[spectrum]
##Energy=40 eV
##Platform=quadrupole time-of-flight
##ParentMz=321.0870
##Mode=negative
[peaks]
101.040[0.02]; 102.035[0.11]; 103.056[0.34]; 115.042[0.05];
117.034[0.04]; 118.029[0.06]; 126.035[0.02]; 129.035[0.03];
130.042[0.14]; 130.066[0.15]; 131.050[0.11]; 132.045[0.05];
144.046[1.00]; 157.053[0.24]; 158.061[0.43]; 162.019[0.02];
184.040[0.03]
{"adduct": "[M-H]-", "neutral_mass": "322.0954", "precursor_ion": "C18H13N2O4-", "fragments": "158.061 C10H8NO-; 157.053 C10H7NO-; 144.046 C9H6NO-", "formula": "C18H14N2O4", "rdbe": "13", "groups": "carboxylic acid; amide; benzene ring", "smiles": "O=C(Cc1cc(-c2ccccc2)on1)Nc1cccc(C(=O)O)c1"}
